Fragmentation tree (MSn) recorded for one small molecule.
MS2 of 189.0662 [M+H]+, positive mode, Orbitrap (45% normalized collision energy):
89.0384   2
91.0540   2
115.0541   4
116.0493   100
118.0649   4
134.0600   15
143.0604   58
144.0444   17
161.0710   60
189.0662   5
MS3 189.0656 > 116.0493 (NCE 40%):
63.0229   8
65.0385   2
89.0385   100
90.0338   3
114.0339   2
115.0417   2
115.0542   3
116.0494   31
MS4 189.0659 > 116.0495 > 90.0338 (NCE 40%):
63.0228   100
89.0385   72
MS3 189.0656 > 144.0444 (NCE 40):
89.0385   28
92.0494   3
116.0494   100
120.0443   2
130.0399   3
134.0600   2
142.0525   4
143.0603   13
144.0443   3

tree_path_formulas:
C10H9N2O2+ -(CH3NO)-> C9H6NO+
{"formula": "C10H8N2O2", "smiles": "n1cc[nH]c1-c1ccccc1C(=O)O", "name": "2-(1H-imidazol-2-yl)benzoic acid"}
